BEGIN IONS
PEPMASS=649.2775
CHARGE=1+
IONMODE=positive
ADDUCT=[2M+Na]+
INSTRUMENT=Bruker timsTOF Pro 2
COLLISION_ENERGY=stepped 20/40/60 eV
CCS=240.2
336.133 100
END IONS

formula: C17H19N3O3
